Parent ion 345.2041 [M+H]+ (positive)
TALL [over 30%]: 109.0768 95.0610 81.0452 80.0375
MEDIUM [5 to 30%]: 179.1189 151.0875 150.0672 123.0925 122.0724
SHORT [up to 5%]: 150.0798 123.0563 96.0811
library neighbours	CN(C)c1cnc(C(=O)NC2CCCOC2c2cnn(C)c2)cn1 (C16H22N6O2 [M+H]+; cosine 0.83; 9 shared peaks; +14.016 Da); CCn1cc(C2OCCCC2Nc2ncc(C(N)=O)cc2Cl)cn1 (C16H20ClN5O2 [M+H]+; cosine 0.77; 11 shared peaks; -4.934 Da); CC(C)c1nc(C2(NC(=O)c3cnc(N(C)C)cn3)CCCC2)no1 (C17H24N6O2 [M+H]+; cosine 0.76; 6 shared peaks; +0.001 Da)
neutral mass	344.1961
candidate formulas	C11H30Cl2N8 (-0.7 ppm), C17H24N6O2 (+2.2 ppm), C9H29ClN10S (-5.1 ppm), C17H26F6 (+8.6 ppm); 38 CHNOPSFCl formulas within 10 ppm
formula	C17H24N6O2
name	5-(dimethylamino)-N-[(2R,3S)-2-(1-ethyl-1H-pyrazol-4-yl)oxan-3-yl]pyrazine-2-carboxamide
smiles	CCn1cc(C2OCCCC2NC(=O)c2cnc(N(C)C)cn2)cn1
instrument	Bruker timsTOF Pro 2
collision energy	60 eV
ccs	188.6
